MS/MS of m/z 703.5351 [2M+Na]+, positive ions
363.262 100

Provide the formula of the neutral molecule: C19H36N2O3. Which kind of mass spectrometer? Bruker timsTOF Pro 2. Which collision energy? 20 eV. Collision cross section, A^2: 269.0.
